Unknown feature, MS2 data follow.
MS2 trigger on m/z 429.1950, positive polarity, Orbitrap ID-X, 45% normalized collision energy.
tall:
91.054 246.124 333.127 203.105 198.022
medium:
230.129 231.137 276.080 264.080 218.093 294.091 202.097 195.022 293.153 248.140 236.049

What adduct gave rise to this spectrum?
[M+H]+
Elemental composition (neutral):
C22H28N4O3S
Please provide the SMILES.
CCN(Cc1ccccc1)S(=O)(=O)c1c(C)c(-c2nnc(C3CCC3)o2)n(C)c1C
Identified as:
N-benzyl-5-(5-cyclobutyl-1,3,4-oxadiazol-2-yl)-N-ethyl-1,2,4-trimethyl-1H-pyrrole-3-sulfonamide
